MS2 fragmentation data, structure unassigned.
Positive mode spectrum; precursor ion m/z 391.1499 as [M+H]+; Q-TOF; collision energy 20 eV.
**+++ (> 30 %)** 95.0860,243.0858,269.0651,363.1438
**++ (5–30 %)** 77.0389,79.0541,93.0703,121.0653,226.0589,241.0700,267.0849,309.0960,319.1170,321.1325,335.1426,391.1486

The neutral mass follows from [M+H]+ as 391.1499 - 1.0073 = 390.1426 Da.
formula_candidates=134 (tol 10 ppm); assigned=C18H17F3N6O; error=+2.6 ppm; rdbe=12
Subformula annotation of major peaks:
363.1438 C18H18F3N4O+, loss of nitrogen (N2)
335.1426 C15H17F2N6O+, loss of C3HF
321.1325 C16H16F3N4+, loss of C2H2N2O
269.0651 C11H8F3N4O+, loss of C7H10N2
243.0858 C10H10F3N4+, loss of C8H8N2O
241.0700 C10H8F3N4+, loss of C8H10N2O
226.0589 C10H7F3N3+, loss of C8H11N3O
95.0860 C7H11+, loss of C11H7F3N6O
93.0703 C7H9+, loss of C11H9F3N6O
Interpreted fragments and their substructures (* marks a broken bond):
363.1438 *C(*)(CCC#C)CCC(=O)Nc1cc(-c2n[nH]c(C)n2)cc(C(F)(F)F)c1
269.0651 *C(=O)Nc1cc(-c2n[nH]c(C)n2)cc(C(F)(F)F)c1
243.0858 *Nc1cc(-c2n[nH]c(C)n2)cc(C(F)(F)F)c1
241.0700 *Nc1cc(-c2n[nH]c(C)n2)cc(C(F)(F)F)c1
The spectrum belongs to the C18H17F3N6O compound C#CCCC1(CCC(=O)Nc2cc(-c3n[nH]c(C)n3)cc(C(F)(F)F)c2)N=N1.
